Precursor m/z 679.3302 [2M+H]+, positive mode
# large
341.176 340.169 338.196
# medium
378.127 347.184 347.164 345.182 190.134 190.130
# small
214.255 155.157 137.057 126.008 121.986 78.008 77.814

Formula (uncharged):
C16H25N3O3S
Which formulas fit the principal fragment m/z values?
340.169 C16H26N3O3S+; 190.134 C11H16N3+
SMILES:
CC(C)Nc1ccc(C(=O)NC2CCCCC2S(C)(=O)=O)cn1
MS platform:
Bruker timsTOF Pro 2
Collision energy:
20 eV
CCS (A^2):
255.1
